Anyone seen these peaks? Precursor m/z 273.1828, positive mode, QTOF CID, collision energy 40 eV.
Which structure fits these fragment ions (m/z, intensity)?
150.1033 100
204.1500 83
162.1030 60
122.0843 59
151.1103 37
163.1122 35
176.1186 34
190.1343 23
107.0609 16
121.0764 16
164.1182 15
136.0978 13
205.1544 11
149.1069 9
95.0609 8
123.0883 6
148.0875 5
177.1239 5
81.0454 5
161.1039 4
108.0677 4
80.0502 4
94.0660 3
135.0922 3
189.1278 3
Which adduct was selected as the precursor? [M+H]+
State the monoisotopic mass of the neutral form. 272.1749
What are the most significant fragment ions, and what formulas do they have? 204.1500 C12H18N3+; 163.1122 C9H13N3+; 162.1030 C9H12N3+; 150.1033 C8H12N3+; 122.0843 C7H10N2+
Product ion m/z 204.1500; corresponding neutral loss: C2H3N3
What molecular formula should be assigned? C14H20N6
Total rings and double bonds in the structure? 8
Which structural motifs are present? aniline nitrogen; piperidine; pyrimidine
Name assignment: 2-(propan-2-yl)-4-[4-(1H-1,2,3-triazol-1-yl)piperidin-1-yl]pyrimidine
What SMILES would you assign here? CC(C)c1nccc(N2CCC(n3ccnn3)CC2)n1
